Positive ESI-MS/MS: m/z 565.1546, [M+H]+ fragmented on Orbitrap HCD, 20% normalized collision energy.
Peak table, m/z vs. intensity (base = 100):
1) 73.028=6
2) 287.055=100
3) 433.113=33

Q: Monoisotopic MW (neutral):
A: 564.1479
Q: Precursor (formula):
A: C26H29O14+
Q: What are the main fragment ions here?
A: 433.113 C21H21O10+, 287.055 C15H11O6+, 73.028 C3H5O2+
Q: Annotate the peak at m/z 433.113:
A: C21H21O10+
Q: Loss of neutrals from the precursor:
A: C5H8O4 (an anhydropentose) to 433.113
Q: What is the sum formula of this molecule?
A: C26H28O14
Q: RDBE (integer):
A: 13
Q: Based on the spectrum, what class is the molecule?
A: Flavonoids / Flavonoid glycosides
Q: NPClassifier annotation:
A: Shikimates and Phenylpropanoids; Flavonoids; Flavonols
Q: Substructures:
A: phenol; alcohol; glycoside; benzene ring
Q: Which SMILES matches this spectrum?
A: c12cc(OC3OC(C)C(O)C(O)C3O)cc(O)c1c(=O)c(OC1OCC(O)C(O)C1O)c(-c1ccc(O)cc1)o2
Q: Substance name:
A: Kaenpferol 3-xyloside 7-rhamnoside
